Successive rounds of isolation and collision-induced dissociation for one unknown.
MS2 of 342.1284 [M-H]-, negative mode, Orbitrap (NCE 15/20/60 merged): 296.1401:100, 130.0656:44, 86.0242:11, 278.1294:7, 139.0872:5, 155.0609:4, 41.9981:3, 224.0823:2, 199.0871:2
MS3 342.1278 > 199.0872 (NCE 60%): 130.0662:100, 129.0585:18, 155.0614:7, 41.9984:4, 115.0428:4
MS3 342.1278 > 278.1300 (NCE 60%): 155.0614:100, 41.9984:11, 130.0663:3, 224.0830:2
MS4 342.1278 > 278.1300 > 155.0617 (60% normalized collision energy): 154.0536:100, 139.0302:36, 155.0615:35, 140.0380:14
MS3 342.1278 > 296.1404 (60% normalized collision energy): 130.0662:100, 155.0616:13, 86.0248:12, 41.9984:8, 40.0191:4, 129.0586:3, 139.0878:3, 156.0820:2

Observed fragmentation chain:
C18H20N3O2S- -(C6H9NOS)-> C12H11N2O-
C18H20N3O2S- -(CH4OS)-> C17H16N3O- -(C7H9NO)-> C10H7N2-
C18H20N3O2S- -(CH2S)-> C17H18N3O2-
1. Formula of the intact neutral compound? C18H21N3O2S
2. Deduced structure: Cc1cccc2cc(C(=O)N3CSCC3C(=O)NCC3CC3)[nH]c12
